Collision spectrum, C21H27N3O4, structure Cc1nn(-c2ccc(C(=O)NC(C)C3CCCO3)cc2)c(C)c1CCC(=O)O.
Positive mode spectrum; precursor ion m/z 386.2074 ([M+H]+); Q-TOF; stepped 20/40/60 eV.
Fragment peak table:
mz=183.093 int=25 = C12H11N2+
mz=184.100 int=149 = C12H12N2+
mz=211.088 int=21 = C13H11N2O+
mz=228.114 int=48 = C13H14N3O+
mz=244.121 int=65 = C14H16N2O2+
mz=271.109 int=359 = C15H15N2O3+
mz=326.187 int=206 = C19H24N3O2+
mz=386.209 int=999 = C21H28N3O4+
CCS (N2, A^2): 208.7
